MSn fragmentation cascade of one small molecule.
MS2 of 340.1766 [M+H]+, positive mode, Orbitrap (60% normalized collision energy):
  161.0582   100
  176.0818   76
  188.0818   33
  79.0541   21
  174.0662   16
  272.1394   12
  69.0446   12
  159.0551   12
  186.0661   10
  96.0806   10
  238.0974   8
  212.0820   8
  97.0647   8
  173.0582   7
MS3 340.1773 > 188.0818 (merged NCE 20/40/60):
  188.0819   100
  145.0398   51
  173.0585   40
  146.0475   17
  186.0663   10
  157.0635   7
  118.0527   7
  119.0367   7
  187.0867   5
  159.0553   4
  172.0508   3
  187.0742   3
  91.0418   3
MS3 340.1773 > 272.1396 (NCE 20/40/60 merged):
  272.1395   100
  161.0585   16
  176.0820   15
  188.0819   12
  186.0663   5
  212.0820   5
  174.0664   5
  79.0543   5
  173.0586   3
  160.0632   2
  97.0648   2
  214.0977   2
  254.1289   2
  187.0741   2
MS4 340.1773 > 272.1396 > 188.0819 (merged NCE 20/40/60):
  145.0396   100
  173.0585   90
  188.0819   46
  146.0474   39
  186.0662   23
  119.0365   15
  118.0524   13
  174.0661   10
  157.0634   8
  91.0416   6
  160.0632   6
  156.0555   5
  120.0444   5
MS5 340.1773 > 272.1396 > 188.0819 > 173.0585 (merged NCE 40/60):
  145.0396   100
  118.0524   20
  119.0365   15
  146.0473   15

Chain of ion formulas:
C18H22N5O2+ -(C8H12N2O)-> C10H10N3O+
C18H22N5O2+ -(C3H4N2)-> C15H18N3O2+ -(C5H8O)-> C10H10N3O+ -(CH3)-> C9H7N3O+
Formula: C18H21N5O2
Smiles: COc1cccc2c(NC3CC(Cn4ccnc4)CC3O)ncnc12
